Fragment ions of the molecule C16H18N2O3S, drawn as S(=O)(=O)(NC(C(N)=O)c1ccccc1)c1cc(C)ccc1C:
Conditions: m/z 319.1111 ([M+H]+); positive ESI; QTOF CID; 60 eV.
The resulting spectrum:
strong (>30%): 77.039 [C6H5+] 79.055 [C6H7+] 103.055 [C8H7+] 105.070 [C8H9+] 106.066 [C7H8N+]
Collision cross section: 170.8
